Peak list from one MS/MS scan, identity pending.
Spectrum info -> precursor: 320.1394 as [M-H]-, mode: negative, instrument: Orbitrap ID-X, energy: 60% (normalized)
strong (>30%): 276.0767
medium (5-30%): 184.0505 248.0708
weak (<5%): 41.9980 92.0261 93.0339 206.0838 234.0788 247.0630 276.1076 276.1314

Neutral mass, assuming [M-H]-: 320.1394 + 1.0073 = 321.1467 Da.
Exam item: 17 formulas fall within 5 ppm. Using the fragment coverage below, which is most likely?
C11H23N5O4S -1.2 ppm, 94%
C9H17F2N9O2 -2.0 ppm, 96%
C11H20F5N3O2 -2.8 ppm, 92%
C19H19N3O2 -3.3 ppm, 98%
Equal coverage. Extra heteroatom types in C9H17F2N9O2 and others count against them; C19H19N3O2 stands (-3.3 ppm, RDBE 12).
Formulas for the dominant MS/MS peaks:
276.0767 C16H10N3O2-, loss of C3H8
184.0505 C10H6N3O-, loss of C9H12O
41.9980 CNO-, loss of C18H18N2O; cyanate
What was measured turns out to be CC(C)Oc1ccc(C(=O)Nc2cccc(-c3ccn[nH]3)c2)cc1, i.e. C19H19N3O2.
